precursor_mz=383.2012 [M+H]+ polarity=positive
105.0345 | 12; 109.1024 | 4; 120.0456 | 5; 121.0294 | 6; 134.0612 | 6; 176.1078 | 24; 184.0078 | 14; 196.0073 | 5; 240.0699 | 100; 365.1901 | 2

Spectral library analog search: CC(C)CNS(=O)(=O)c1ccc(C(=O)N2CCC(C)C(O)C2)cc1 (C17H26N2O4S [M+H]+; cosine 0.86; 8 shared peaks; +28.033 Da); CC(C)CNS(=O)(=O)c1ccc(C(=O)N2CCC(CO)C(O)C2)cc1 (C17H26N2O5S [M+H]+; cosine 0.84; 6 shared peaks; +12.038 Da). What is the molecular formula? C19H30N2O4S. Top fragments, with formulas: 240.0699 C11H14NO3S+, 196.0073 C8H6NO3S+, 184.0078 C7H6NO3S+, 176.1078 C11H14NO+, 134.0612 C8H8NO+, 121.0294 C7H5O2+, 120.0456 C7H6NO+, 105.0345 C7H5O+. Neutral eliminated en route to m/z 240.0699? C8H17NO. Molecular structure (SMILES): c1cc(S(=O)(=O)NC(C)CC)ccc1C(=O)N1CCC(O)(CCC)CC1. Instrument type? Bruker timsTOF Pro 2. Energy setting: 40 eV. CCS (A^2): 202.3.
